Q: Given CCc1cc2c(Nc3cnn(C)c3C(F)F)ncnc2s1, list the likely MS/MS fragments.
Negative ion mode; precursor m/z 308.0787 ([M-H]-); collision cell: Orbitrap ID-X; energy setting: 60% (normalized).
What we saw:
252.034 100 C12H6N5S-
185.005 86
227.039 65 C11H7N4S-
225.023 65 C11H5N4S-
220.062 43
253.042 41 C12H7N5S-
200.028 40
92.025 36 C4H2N3-
